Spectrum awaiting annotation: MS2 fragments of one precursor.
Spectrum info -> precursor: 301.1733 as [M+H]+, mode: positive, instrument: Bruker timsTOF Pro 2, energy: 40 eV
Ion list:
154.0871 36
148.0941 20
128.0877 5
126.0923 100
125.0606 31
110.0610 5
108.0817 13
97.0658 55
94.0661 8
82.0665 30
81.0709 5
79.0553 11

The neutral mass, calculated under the [M+H]+ assumption, is 301.1733 - 1.0073 = 300.1660 Da.
23 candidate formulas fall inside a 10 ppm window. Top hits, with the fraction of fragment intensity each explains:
C10H20N8O3 +0.6 ppm, 58%
C15H22F2N2O2 +3.6 ppm, 66%
C18H21FN2O +7.4 ppm, 39%
C14H24N2O5 -8.3 ppm, 58%
C8H19F3N8O +8.8 ppm, 39%
m/z 128.0877 -> C7H11FN+ (from C15H22F2N2O2); no match within C10H20N8O3.
Record: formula C15H22F2N2O2; mass accuracy +3.6 ppm; RDBE 5; chosen by fragment support.
Interpreting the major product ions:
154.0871 C8H12NO2+, loss of C7H11F2N
148.0941 C7H12F2N+, loss of C8H11NO2
128.0877 C7H11FN+, loss of C8H12FNO2
126.0923 C7H12NO+, loss of C8H11F2NO
125.0606 C7H9O2+, loss of C8H14F2N2
97.0658 C6H9O+, loss of C9H14F2N2O
82.0665 C5H8N+, loss of C10H15F2NO2
The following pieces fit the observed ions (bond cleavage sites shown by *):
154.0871 *C(=O)C12CNCC1CCOC2
148.0941 *N1CCC2(CC1)CC2(F)F
126.0923 *C12CNCC1CCOC2
All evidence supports C15H22F2N2O2 with the connectivity O=C(N1CCC2(CC1)CC2(F)F)C12CNCC1CCOC2.
